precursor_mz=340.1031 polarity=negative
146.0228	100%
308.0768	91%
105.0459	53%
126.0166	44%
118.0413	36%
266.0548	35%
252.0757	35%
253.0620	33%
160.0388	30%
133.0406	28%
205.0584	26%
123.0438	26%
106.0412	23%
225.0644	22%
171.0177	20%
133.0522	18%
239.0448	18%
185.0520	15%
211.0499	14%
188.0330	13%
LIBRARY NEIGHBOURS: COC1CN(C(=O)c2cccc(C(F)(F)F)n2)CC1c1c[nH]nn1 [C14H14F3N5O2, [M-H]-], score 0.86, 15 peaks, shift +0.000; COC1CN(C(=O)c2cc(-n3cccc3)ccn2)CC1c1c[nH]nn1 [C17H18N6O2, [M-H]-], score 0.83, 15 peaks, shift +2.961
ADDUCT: [M-H]-
FORMULA: C14H14F3N5O2
PRECURSOR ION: C14H13F3N5O2-
FRAGMENTS: 308.0768 C13H9F3N5O-; 146.0228 C6H3F3N-; 105.0459 C6H5N2-
NEUTRAL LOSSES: CH4O (methanol) to 308.0768
SMILES: COC1CN(C(=O)c2ccc(C(F)(F)F)cn2)CC1c1c[nH]nn1
INSTRUMENT: Bruker timsTOF Pro 2
COLLISION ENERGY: 40 eV
CCS: 175.6
